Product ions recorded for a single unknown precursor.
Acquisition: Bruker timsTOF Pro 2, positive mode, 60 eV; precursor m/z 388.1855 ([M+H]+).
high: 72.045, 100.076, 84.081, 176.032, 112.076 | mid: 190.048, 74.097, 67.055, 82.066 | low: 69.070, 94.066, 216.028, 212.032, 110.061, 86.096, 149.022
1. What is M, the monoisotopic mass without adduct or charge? 387.1770
2. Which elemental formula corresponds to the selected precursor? C18H25F3N3O3+
3. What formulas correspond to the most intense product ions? 100.076 C5H10NO+; 84.081 C5H10N+; 72.045 C3H6NO+
4. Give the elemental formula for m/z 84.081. C5H10N+
5. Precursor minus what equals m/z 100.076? C13H15F3N2O2
6. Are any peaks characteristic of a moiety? 84.081 = tetrahydropyridinium (piperidine type)
7. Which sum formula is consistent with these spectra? C18H24F3N3O3
8. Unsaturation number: 7
9. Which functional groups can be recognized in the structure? amide; urea; benzene ring; piperidine; trifluoromethyl
10. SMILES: CCN(CC)C(=O)N1CCCC(C(=O)Nc2ccc(OC(F)(F)F)cc2)C1
